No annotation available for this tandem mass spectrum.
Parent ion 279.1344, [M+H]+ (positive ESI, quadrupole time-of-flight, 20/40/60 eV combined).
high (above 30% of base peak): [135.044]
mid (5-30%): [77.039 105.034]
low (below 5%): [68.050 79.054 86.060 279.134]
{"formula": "C14H18N2O4", "smiles": "CN(Cc1ccc2c(c1)OCO2)C(=O)C1CC(O)CN1"}
